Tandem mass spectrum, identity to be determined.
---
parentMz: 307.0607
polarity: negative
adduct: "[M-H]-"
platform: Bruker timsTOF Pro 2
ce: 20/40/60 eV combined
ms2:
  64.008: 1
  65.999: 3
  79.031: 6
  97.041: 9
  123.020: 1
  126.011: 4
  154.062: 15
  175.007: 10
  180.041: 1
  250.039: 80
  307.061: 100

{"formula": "C13H13ClN4O3", "smiles": "c1(=O)n(C)c(N)c(C(=O)Nc2cccc(Cl)c2)c(=O)n1C"}
